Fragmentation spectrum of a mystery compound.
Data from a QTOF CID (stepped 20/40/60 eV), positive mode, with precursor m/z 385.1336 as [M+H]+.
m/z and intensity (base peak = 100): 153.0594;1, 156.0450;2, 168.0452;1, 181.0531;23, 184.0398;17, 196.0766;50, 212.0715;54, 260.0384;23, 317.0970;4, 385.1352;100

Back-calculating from [M+H]+, 385.1336 - 1.0073 yields a neutral mass of 384.1263 Da.
Taking C19H20N4O3S from the 134 candidates at 10 ppm (+1.9 ppm error, RDBE 12).
Observed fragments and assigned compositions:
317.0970 C16H17N2O3S+, loss of C3H4N2
260.0384 C13H10NO3S+, loss of C6H11N3
196.0766 C13H10NO+, loss of C6H11N3O2S
Structure: CCN1C(=O)c2cccc3c(S(=O)(=O)NCCCn4ccnc4)ccc1c23 (C19H20N4O3S).
